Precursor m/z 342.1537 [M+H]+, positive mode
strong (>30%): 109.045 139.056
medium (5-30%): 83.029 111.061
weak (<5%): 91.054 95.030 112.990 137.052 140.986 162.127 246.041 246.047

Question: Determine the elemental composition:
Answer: C17H24FNO3S
Question: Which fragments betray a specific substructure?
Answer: 109.045 = fluorobenzyl, 91.054 = benzyl/tropylium
Question: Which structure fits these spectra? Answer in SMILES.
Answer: COc1ccc(F)cc1CS(=O)CC(=O)NC1CCC(C)CC1
Question: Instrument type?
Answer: Bruker timsTOF Pro 2
Question: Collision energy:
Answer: 40 eV
Question: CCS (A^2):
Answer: 178.7
